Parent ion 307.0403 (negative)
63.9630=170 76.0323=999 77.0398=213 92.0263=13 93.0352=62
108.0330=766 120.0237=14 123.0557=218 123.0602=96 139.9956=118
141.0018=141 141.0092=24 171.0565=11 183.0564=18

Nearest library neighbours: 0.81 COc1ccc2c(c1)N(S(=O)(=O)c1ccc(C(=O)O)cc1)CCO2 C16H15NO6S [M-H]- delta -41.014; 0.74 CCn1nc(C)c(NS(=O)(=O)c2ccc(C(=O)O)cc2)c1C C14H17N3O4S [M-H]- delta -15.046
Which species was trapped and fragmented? [M-H]-
Elemental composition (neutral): C13H12N2O5S
Substructures: carboxylic acid; sulfonamide; benzene ring; pyridine
Predicted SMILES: Cn1cccc(NS(=O)(=O)c2ccc(C(=O)O)cc2)c1=O
Instrument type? Bruker timsTOF Pro 2
Which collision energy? 60 eV
CCS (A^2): 163.8
